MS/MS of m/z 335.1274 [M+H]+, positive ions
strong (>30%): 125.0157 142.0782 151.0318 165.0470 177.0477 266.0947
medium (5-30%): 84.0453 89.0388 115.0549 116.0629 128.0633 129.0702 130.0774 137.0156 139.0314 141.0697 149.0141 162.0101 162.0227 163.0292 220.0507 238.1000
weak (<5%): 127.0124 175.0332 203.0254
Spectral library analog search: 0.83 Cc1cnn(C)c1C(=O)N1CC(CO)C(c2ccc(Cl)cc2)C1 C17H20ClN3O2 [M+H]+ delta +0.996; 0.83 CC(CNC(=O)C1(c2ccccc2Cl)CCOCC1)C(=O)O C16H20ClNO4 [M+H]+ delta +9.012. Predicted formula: C16H19ClN4O2. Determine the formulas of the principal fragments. 266.0947 C14H17ClNO2+, 177.0477 C11H10Cl+, 165.0470 C10H10Cl+, 151.0318 C9H8Cl+, 142.0782 C11H10+, 141.0697 C11H9+, 130.0774 C10H10+, 125.0157 C7H6Cl+. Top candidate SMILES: O=C(CCn1ccnn1)N1CC(CO)C(c2ccc(Cl)cc2)C1. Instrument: Bruker timsTOF Pro 2. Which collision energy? 40 eV. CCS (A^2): 183.2.
